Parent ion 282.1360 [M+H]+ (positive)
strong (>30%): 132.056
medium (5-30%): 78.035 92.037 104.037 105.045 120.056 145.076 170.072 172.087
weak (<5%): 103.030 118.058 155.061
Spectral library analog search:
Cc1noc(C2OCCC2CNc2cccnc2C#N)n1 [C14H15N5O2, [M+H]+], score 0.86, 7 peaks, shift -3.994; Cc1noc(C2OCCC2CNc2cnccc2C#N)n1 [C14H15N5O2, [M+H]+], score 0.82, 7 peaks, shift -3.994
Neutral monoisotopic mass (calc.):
281.1277
What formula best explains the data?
C15H15N5O
Total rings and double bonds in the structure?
11
Which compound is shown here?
4-[3-(3-cyclopropyl-1,2,4-oxadiazol-5-yl)pyrrolidin-1-yl]pyridine-3-carbonitrile
Structure, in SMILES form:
N#Cc1cnccc1N1CCC(c2nc(C3CC3)no2)C1
Instrument:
Bruker timsTOF Pro 2
Collision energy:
60 eV
